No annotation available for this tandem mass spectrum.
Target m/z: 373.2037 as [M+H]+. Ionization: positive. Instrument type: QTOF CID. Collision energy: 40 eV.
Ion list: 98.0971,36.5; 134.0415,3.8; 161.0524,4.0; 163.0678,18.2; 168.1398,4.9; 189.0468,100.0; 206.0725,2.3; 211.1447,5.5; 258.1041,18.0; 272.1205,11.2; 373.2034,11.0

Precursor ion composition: C20H26FN4O2+. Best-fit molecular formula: C20H25FN4O2. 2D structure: O=C(NC1CCN(CC2CCOC2)CC1)c1cncn1-c1ccc(F)cc1.
